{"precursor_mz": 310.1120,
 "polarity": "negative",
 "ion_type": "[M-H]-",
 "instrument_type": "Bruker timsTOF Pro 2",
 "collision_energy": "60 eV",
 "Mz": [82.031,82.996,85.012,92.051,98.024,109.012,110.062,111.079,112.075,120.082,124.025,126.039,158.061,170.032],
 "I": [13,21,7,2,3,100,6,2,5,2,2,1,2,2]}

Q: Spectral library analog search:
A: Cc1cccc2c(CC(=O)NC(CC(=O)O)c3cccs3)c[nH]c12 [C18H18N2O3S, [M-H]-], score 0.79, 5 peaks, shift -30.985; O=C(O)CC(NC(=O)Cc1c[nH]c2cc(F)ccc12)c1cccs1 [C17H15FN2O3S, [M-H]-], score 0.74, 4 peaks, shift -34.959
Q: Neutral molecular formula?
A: C15H21NO4S
Q: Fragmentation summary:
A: 110.062 C6H8NO-; 109.012 C6H5S-; 98.024 C4H4NO2-; 85.012 C4H5S-; 82.996 C4H3S-; 82.031 C4H4NO-
Q: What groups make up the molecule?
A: carboxylic acid; amide; thiophene
Q: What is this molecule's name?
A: 3-[3-(5-methyloxolan-2-yl)propanamido]-3-(thiophen-2-yl)propanoic acid
Q: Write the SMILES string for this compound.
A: OC(=O)CC(NC(=O)CCC1CCC(C)O1)c1cccs1
